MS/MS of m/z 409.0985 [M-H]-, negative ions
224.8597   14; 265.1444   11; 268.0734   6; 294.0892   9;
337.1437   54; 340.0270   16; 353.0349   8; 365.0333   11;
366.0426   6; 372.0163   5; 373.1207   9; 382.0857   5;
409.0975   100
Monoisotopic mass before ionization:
410.1065
Composition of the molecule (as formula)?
C22H20Cl2N4
What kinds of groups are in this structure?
aniline nitrogen, benzene ring, pyridine, imidazole, aryl chloride
Structure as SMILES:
Clc1ccc(Nc2nc3ccccc3c3nc(C4CCCCC4)[nH]c23)cc1Cl
Instrument:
Orbitrap ID-X
Collision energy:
60% (normalized)
